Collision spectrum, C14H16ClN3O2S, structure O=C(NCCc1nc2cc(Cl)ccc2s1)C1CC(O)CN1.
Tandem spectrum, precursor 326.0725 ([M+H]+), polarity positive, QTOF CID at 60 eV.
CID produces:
68.0506	9
86.0608	33
99.0009	3
108.0034	29
116.0504	3
134.0062	2
142.9724	76
149.0306	2
160.0217	10
161.0298	12
169.9825	8
183.9992	48
195.9989	100
CCS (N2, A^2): 172.6
